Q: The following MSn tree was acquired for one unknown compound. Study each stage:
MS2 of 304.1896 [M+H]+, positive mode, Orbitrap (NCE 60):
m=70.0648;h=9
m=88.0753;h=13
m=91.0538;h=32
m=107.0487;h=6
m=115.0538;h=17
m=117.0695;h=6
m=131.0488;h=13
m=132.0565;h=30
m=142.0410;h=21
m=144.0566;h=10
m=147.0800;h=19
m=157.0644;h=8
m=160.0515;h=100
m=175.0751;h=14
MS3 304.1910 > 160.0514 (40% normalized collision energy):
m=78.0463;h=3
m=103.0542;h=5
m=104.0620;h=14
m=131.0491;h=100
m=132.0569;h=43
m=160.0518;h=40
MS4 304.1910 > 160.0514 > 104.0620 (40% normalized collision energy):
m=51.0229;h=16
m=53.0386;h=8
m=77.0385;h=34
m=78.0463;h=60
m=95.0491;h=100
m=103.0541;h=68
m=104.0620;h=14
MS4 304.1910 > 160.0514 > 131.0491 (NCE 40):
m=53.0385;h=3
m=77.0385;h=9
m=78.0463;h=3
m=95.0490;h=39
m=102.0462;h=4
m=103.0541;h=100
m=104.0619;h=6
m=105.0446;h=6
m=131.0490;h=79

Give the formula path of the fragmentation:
C18H26NO3+ -(C8H18NO)-> C10H8O2+ -(C2O2)-> C8H8+
C18H26NO3+ -(C8H18NO)-> C10H8O2+ -(CHO)-> C9H7O+
1. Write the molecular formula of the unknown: C18H25NO3
2. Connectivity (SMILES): COc1ccc(C2CC2C(=O)N2CCC(C)OC(C)C2)cc1
